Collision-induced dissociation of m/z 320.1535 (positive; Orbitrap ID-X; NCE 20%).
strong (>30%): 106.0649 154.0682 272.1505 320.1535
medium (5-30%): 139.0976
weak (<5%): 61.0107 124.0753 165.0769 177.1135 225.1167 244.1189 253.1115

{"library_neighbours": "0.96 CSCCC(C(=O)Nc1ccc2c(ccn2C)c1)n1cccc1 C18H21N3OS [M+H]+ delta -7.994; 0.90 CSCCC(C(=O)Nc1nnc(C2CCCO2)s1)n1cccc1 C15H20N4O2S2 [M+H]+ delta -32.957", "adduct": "[M+H]+", "candidate_formulas": "C14H23ClFN3O2 (-0.2 ppm), C13H23FN3O3P (+0.4 ppm), C15H21N5OS (-1.4 ppm), C10H21F4N5S (+2.6 ppm), C14H25NO5S (+2.8 ppm); 16 CHNOPSFCl formulas within 5 ppm", "formula": "C15H21N5OS", "fragments": "272.1505 C14H18N5O+; 154.0682 C8H12NS+; 106.0649 C7H8N+", "neutral_losses": "CH4S (methanethiol) to 272.1505", "groups": "amide; thioether", "smiles": "CSCCC(C(=O)Nc1n[nH]c(C2CCC2)n1)n1cccc1"}
